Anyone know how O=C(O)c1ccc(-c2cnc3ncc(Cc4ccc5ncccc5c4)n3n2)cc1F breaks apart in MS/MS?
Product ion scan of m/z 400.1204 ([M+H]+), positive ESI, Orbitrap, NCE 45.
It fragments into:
Strong | 143.073; 166.065; 167.073; 169.076; 181.076; 208.087; 354.114 [C21H13FN5+]; 382.109 [C22H13FN5O+]; 400.120 [C22H15FN5O2+]
Medium | 142.065 [C10H8N+]; 168.067; 235.097; 373.108
